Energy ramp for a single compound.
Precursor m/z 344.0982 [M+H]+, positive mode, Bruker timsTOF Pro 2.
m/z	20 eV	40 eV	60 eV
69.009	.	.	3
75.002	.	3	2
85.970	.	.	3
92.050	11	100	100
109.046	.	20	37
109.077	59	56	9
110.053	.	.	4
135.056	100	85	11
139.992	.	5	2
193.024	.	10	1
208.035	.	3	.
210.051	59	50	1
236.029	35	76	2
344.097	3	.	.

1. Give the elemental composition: C16H14FN5OS
2. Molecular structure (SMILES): O=C(NCc1ccccn1)Nc1nnc(Cc2cccc(F)c2)s1
3. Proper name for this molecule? 3-{5-[(3-fluorophenyl)methyl]-1,3,4-thiadiazol-2-yl}-1-[(pyridin-2-yl)methyl]urea
